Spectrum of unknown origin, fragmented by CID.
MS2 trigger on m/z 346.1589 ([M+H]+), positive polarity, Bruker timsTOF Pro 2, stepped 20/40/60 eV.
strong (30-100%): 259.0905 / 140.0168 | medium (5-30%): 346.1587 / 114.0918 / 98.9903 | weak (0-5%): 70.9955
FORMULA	C18H23N3O2S
SMILES	c1(C)nc(C(=O)N(CCN2CCOCC2)c2ccccc2)c(C)s1
